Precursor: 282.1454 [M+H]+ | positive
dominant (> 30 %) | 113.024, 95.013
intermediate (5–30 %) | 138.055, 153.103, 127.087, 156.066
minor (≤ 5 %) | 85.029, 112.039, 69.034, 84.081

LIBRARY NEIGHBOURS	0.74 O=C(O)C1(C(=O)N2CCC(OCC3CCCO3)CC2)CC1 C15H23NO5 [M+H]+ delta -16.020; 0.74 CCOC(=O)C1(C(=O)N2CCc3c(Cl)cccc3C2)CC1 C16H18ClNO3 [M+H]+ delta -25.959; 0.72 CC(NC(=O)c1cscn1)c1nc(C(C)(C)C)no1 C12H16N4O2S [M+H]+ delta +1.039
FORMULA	C13H19N3O4
SMILES	CC(NC(=O)C1(C(=O)O)CC1)c1nc(C(C)(C)C)no1
INSTRUMENT	Bruker timsTOF Pro 2
COLLISION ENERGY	40 eV
CCS	165.9
